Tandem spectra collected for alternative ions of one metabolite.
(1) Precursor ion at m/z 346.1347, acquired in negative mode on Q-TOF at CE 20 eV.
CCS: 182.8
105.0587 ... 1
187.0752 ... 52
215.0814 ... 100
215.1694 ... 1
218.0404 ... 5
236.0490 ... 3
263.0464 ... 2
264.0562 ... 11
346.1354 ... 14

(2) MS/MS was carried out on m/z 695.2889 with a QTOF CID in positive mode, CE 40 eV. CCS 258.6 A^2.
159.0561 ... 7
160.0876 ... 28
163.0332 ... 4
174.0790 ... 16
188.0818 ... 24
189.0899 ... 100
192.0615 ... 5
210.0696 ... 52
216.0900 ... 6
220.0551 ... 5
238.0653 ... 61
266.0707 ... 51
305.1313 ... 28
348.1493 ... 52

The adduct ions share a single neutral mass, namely 347.1420 from 346.1347 as [M-H]-, 347.1408 from 695.2889 as [2M+H]+.
1. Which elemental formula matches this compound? C16H21N5O2S
2. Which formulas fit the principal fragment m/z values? from the [M-H]- precursor, 264.0562 C10H10N5O2S-
3. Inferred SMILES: O=C(Cn1cnnn1)Nc1cccc(CS(=O)C2CCCCC2)c1
4. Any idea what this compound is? N-{3-[(cyclohexanesulfinyl)methyl]phenyl}-2-(1H-1,2,3,4-tetrazol-1-yl)acetamide
